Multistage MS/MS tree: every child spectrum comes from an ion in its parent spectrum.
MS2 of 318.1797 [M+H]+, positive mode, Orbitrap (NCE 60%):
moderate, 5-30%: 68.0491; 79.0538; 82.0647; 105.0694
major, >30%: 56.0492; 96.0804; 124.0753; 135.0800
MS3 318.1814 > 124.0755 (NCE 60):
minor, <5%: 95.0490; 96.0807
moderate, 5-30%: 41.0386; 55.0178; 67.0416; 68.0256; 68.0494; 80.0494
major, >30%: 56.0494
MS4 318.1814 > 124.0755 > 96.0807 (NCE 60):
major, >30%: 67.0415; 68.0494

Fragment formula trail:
C17H24N3O3+ -(C10H14N2O2)-> C7H10NO+ -(CO)-> C6H10N+
Q: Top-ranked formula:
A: C17H23N3O3
Q: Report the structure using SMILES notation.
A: COc1cc(C)cc(CNC(=O)NC2CC(=O)N(C3CC3)C2)c1
Q: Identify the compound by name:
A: 3-(1-cyclopropyl-5-oxopyrrolidin-3-yl)-1-[(3-methoxy-5-methylphenyl)methyl]urea
